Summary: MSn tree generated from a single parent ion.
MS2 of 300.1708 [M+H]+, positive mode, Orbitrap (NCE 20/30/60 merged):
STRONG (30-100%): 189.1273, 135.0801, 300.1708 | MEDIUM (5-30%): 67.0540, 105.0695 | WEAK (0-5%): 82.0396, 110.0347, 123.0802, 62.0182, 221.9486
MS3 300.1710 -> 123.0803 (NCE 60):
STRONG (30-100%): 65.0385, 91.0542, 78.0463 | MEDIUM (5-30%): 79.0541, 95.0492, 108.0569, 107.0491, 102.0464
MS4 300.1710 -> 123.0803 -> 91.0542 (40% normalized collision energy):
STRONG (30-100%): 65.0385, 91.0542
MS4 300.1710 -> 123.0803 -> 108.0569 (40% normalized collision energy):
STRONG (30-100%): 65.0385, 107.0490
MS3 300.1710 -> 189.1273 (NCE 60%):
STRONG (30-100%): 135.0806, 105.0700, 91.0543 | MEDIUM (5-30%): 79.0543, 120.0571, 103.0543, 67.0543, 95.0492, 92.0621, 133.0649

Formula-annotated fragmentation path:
C17H22N3O2+ -(C9H11N3O)-> C8H11O+ -(CH4O)-> C7H7+
C17H22N3O2+ -(C9H11N3O)-> C8H11O+ -(CH3)-> C7H8O+
C17H22N3O2+ -(C4H5N3O)-> C13H17O+
1. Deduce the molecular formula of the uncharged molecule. C17H21N3O2
2. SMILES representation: COc1cc(C2(C(=O)Nc3cn[nH]c3)CCCC2)ccc1C
